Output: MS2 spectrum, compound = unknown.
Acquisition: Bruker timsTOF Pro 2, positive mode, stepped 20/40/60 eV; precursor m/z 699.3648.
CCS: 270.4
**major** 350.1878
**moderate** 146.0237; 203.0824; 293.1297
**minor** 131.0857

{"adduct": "[2M+H]+", "formula": "C21H23N3O2", "smiles": "O=C(Nc1cccc(C(=O)N2CC(Cc3ccccc3)C2)c1)NC1CC1"}
